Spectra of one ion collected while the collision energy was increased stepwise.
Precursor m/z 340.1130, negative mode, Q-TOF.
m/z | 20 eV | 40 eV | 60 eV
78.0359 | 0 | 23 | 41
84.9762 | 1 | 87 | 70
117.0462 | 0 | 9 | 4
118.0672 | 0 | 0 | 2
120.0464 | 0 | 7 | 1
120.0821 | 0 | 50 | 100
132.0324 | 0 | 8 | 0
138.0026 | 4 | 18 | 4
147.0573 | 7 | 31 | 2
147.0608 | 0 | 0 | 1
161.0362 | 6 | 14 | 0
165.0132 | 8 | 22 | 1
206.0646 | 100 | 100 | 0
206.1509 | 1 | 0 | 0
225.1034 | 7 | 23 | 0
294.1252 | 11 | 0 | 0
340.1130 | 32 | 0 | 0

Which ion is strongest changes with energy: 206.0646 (C11H12NOS-) at the low end, 120.0821 (C8H10N-) at the high end.
Adduct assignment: [M-H]-. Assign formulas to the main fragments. 294.1252 C17H16N3O2-, 206.0646 C11H12NOS-, 165.0132 C7H5N2OS-, 161.0362 C8H5N2O2-, 147.0573 C8H7N2O-, 120.0821 C8H10N-, 84.9762 C3HOS-, 78.0359 C5H4N-. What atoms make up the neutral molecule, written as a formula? C18H19N3O2S. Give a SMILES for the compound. c1cc(NC(=O)C2CSCN2C(=O)c2cccnc2)cc(C)c1C.
